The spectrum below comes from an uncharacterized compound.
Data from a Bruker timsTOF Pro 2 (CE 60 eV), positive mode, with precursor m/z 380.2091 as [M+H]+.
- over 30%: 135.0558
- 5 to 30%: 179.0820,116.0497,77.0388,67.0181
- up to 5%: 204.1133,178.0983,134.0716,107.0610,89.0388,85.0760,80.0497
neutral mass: 379.2008
precursor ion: C21H26N5O2+
diagnostic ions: 77.0388 = phenyl
formula: C21H25N5O2
smiles: CC1Cc2c(C(=O)N3CCN(Cc4ccc(C#N)cc4)CC3)n[nH]c2C(C)O1
